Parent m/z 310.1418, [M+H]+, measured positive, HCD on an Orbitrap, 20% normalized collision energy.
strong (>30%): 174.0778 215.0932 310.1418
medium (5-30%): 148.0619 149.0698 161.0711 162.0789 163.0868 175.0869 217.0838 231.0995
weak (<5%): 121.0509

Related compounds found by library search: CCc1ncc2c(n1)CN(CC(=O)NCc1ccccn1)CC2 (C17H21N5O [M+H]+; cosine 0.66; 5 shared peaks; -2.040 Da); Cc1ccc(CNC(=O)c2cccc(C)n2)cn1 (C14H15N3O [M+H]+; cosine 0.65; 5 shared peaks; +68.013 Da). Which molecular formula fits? C15H15N7O. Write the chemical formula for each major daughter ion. 231.0995 C10H11N6O+, 217.0838 C9H9N6O+, 175.0869 C10H11N2O+, 174.0778 C8H8N5+, 163.0868 C9H11N2O+, 161.0711 C9H9N2O+, 149.0698 C6H7N5+, 148.0619 C6H6N5+. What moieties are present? amide, pyridine. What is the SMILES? n12cnnc1ccc(N1CC(N(C)C(=O)c3ccccn3)C1)n2.
